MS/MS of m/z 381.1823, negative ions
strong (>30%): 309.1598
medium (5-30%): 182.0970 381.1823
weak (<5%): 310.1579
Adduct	[M-H]-
Candidate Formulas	C22H26N2O4 (+0.8 ppm), C14H30N4O6S (+2.5 ppm), C18H32ClFO5 (-6.9 ppm), C10H23F5N8O2 (+8.3 ppm); 73 CHNOPSFCl formulas within 10 ppm
Formula	C22H26N2O4
Fragments	309.1598 C19H21N2O2-, 182.0970 C13H12N-
Groups	carboxylic acid, amide, benzene ring, pyridine
Smiles	c12cc(C)ccc1nc(C1CC1)cc2C(=O)N(CCC(=O)O)CC1CCCO1
Instrument	Bruker timsTOF Pro 2
Collision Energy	20 eV
Ccs	206.8
